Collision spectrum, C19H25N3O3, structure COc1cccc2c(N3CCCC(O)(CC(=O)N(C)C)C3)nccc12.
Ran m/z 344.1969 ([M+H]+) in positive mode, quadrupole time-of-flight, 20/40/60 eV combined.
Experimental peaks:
130.0655 11 C9H8N+
156.0684 12 C10H8N2+
187.0872 41 C11H11N2O+
238.1102 13 C15H14N2O+
253.1341 69 C16H17N2O+
257.1286 26 C15H17N2O2+
281.1285 11 C17H17N2O2+
326.1862 47 C19H24N3O2+
344.1969 100 C19H26N3O3+
Collision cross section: 181.0
